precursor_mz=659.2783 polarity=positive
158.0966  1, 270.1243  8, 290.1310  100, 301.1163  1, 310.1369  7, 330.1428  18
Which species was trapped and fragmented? [2M+H]+. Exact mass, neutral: 329.1351. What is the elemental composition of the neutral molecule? C15H18F3N3O2. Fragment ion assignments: 330.1428 C15H19F3N3O2+. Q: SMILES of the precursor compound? c1(C(C)(C)CNC(=O)C2CNC(=O)N2)cccc(C(F)(F)F)c1. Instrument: Bruker timsTOF Pro 2. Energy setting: 40 eV. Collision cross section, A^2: 239.5.
